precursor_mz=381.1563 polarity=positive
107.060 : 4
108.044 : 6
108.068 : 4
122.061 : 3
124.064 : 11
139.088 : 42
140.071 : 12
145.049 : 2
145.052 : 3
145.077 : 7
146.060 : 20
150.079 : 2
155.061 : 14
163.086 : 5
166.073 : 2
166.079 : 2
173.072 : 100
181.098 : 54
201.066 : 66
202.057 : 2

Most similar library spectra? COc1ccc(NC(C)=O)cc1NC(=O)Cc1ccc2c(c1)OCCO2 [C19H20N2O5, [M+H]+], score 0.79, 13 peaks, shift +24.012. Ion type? [M+H]+. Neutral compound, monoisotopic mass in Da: 380.1485. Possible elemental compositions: C20H20N4O4 (+1.5 ppm), C21H16N8 (-2.0 ppm), C15H26F2N4OS2 (-6.8 ppm); 110 CHNOPSFCl formulas within 10 ppm. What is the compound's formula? C20H20N4O4. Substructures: amide; methoxy; benzene ring. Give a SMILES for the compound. COc1ccc(NC(C)=O)cc1NC(=O)Cc1nn(C)c(=O)c2ccccc12. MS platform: Bruker timsTOF Pro 2. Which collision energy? 40 eV. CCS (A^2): 185.0.
